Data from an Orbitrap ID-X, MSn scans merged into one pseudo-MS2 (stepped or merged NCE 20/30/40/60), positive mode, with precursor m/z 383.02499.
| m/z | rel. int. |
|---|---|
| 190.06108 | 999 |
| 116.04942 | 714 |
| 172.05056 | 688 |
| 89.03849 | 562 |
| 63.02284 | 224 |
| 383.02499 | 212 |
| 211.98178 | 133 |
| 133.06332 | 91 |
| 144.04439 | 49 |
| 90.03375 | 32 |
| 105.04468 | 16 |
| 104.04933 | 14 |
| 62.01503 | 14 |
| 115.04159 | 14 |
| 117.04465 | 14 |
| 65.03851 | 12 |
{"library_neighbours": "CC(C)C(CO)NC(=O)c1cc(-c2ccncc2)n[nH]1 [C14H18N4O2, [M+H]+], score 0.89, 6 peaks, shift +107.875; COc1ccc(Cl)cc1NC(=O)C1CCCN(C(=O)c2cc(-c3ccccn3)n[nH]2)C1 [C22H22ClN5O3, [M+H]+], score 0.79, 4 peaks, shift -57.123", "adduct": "[M+H]+", "formula": "C16H11BrN6O", "precursor_ion": "C16H12BrN6O+", "smiles": "n1[nH]c2cc(Br)ccc2c1NC(=O)c1cc(-c2cccnc2)n[nH]1"}
